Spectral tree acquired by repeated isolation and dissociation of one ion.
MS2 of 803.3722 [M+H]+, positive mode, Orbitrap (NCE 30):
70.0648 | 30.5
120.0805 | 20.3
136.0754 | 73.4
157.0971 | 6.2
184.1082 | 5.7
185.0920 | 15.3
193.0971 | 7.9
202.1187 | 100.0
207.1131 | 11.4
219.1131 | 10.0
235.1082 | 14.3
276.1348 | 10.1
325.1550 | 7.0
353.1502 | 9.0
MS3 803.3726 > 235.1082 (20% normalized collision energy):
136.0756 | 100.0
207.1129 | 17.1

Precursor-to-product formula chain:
C40H51N8O10+ -(C28H36N6O7)-> C12H15N2O3+
1. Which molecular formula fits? C40H50N8O10
2. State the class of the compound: Organic acids and derivatives > Carboxylic acids and derivatives > Amino acids, peptides, and analogues
3. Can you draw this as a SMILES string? CC(NC(=O)C(N)Cc1ccc(O)cc1)C(=O)NC(Cc1ccccc1)C(=O)NCC(=O)NC(Cc1ccc(O)cc1)C(=O)N1CCCC1C(=O)NC(CO)C(N)=O
4. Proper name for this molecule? Dermorphin
5. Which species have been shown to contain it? Agalychnis callidryas
